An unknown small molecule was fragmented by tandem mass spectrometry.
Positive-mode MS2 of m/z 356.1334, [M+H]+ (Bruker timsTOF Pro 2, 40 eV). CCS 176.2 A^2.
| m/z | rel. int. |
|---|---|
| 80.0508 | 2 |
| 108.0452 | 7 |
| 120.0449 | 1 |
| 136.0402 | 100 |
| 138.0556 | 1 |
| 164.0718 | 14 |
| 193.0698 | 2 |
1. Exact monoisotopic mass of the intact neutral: 355.1256
2. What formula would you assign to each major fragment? 164.0718 C9H10NO2+; 136.0402 C7H6NO2+
3. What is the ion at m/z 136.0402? C7H6NO2+
4. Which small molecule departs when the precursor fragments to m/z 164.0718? C6H7F3N4
5. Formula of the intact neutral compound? C15H16F3N5O2
6. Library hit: 2-ethoxy-6-methyl-3-[3-(trifluoromethyl)-5H,6H,7H,8H-[1,2,4]triazolo[4,3-a]pyrazine-7-carbonyl]pyridine
7. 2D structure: CCOc1nc(C)ccc1C(=O)N1CCn2c(nnc2C(F)(F)F)C1
